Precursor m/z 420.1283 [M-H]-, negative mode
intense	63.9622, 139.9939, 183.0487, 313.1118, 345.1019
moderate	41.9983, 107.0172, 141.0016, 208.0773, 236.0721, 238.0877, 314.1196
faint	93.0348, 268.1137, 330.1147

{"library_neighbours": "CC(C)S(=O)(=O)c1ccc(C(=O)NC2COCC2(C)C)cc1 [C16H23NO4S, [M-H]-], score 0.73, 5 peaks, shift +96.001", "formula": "C24H23NO4S", "precursor_ion": "C24H22NO4S-", "groups": "amide, sulfone, ketone, benzene ring", "smiles": "Cc1ccc(NC(=O)c2ccc(S(=O)(=O)C(C)C)cc2)c(C(=O)c2ccccc2)c1", "instrument": "Orbitrap ID-X", "collision_energy": "NCE 60"}
